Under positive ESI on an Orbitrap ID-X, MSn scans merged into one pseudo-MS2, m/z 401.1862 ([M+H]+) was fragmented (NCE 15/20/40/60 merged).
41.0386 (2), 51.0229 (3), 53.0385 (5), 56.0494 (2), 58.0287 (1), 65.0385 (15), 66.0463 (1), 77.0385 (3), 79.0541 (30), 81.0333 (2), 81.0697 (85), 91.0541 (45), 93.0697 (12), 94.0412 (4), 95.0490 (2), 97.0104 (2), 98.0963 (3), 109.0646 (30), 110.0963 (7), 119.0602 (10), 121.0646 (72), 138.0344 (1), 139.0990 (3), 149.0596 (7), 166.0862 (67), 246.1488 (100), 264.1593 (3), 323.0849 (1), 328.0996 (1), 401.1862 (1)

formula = C22H25FN2O4
smiles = Cc1cccc(OCC(=O)NC2CCCC(OC(=O)Nc3ccc(F)cc3)C2)c1
